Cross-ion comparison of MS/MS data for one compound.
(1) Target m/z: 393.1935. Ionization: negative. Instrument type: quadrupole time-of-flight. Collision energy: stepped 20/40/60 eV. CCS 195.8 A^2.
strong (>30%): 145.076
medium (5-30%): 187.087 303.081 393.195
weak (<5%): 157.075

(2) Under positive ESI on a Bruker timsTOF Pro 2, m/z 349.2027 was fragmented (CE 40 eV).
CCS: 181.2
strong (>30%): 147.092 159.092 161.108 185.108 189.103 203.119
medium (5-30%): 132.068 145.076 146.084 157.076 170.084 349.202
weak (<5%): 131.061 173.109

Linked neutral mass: 348.1953 from 393.1935 as [M+HCOO]-; 348.1954 from 349.2027 as [M+H]+
formula	C21H24N4O
fragments	from the [M+HCOO]- precursor, 187.087 C11H11N2O-, 157.075 C10H9N2-, 145.076 C9H9N2-
smiles	CCc1nc2ccccc2n1CC(O)Cn1cnc2cc(C)c(C)cc21
